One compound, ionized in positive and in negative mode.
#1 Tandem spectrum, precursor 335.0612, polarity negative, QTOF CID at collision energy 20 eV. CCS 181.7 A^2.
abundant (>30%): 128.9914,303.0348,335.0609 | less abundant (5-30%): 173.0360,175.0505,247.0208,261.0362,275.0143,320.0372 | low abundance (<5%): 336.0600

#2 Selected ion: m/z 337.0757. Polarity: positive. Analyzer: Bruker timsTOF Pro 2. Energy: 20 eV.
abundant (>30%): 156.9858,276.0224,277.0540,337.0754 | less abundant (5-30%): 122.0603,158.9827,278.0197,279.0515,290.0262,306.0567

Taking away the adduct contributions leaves 336.0685 from 335.0612 as [M-H]-; 336.0684 from 337.0757 as [M+H]+.
Anyone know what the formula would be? C16H14ClFN2O3. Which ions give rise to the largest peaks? from the [M+H]+ precursor, 306.0567 C15H12ClFN2O2+; 277.0540 C14H11ClFN2O+; 276.0224 C14H8ClFNO2+; 156.9858 C7H3ClFO+; 122.0603 C7H8NO+. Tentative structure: CON(C)C(=O)c1ccc(NC(=O)c2cc(Cl)ccc2F)cc1.
